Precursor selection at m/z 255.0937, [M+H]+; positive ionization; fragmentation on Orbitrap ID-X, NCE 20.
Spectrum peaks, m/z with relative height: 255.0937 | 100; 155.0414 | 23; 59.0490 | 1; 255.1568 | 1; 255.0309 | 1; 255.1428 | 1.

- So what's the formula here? C12H12F2N2O2
- Peak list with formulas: 155.0414 C7H5F2N2+
- Translate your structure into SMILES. CC(C)C(C(=O)O)n1cnc2cc(F)c(F)cc21
